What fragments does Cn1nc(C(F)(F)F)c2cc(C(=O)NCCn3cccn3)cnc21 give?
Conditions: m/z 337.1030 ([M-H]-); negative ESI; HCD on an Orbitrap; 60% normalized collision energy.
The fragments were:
strong (30-100%) at m/z 67.0296, 79.0296.
medium (5-30%) at m/z 64.0062, 174.0278, 200.0434, 218.0539.
weak (0-5%) at m/z 41.9981.
